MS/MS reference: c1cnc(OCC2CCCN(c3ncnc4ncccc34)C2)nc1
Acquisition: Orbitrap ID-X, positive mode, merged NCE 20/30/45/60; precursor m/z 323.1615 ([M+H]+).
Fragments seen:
79.054 6 C6H7+
81.070 9 C6H9+
130.040 5
132.056 8
147.067 7
159.066 19
173.082 74
185.082 4
199.098 5
205.097 6
227.129 71
323.161 100
